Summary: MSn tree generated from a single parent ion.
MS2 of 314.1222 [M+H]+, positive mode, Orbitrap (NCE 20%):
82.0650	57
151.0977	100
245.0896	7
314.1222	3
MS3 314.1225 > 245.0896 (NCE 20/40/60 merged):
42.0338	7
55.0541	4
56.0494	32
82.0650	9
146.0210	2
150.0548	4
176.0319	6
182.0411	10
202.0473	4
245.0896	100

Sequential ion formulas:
C13H15F3N5O+ -(C2H3N3)-> C11H12F3N2O+
1. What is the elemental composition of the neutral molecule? C13H14F3N5O
2. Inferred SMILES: C(F)(F)(F)c1cc(OC2CN(CCn3nccn3)C2)ccn1
